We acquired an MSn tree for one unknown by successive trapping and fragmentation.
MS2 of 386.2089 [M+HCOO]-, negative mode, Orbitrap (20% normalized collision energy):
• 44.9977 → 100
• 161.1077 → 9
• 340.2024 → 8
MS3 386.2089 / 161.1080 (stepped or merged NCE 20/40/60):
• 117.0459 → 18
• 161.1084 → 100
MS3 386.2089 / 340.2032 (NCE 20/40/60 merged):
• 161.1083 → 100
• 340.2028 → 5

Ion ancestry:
C21H28N3O4-, minus C11H15NO4 gives C10H13N2-
C21H28N3O4-, minus CH2O2 gives C20H26N3O2-
Which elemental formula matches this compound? C20H27N3O2. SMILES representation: O=C(Nc1ccccc1N1CCCC1)NC1C2CCOC2C12CCC2.
